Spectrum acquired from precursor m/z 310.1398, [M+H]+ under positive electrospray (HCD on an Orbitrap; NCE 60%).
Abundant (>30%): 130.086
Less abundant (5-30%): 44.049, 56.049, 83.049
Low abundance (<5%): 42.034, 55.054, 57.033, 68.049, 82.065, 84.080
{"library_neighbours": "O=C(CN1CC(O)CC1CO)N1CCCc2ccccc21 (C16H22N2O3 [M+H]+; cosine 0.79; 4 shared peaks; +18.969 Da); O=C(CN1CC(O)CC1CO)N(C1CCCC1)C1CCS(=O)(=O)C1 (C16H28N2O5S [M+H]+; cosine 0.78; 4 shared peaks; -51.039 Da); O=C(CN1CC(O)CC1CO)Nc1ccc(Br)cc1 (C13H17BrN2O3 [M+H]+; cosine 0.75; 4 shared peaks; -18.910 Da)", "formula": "C14H19N3O5", "smiles": "C(CN1CC(O)CC1CO)C(=O)Nc1ccccc1[N+](=O)[O-]"}
